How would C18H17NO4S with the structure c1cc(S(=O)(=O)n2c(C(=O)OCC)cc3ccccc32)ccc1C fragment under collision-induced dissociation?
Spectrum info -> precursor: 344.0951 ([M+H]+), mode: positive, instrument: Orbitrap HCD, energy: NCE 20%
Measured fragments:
<Mz>91.054 109.065 117.057 144.045 155.016 161.047 189.079 206.097 298.054</Mz>
<RelativeIntensity>0.03 0.22 0.02 1.00 0.63 0.03 0.45 0.02 0.55</RelativeIntensity>
